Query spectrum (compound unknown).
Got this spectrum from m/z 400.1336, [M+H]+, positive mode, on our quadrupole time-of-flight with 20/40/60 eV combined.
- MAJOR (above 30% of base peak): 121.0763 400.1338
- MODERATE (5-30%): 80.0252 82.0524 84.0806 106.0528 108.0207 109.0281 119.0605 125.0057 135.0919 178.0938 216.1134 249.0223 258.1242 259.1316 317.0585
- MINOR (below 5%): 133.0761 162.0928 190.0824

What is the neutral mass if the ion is [M+H]+? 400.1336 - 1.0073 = 399.1263 Da.
Elemental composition C20H21N3O4S (+2.6 ppm, RDBE 12), picked from 150 formulas within 10 ppm.
Assigned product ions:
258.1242 C14H16N3O2+, loss of C6H6O2S
249.0223 C12H9O4S+, loss of C8H13N3
135.0919 C8H11N2+, loss of C12H11NO4S
125.0057 C6H5OS+, loss of C14H17N3O3
121.0763 C7H9N2+, loss of C13H13NO4S
119.0605 C7H7N2+, loss of C13H15NO4S
84.0806 C5H10N+, loss of C15H12N2O4S; tetrahydropyridinium (piperidine type)
Matched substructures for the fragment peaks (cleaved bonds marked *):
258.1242 *Cc1ccc(C(=O)N2CCCCC2c2ncc[nH]2)o1
249.0223 *C(=O)c1ccc(CS(=O)(=O)c2ccccc2)o1
135.0919 *CCCCC(*)c1ncc[nH]1
121.0763 *CCCC(*)c1ncc[nH]1
Confirmed: c1ccccc1S(=O)(=O)Cc1ccc(C(=O)N2CCCCC2c2ncc[nH]2)o1 (C20H21N3O4S).
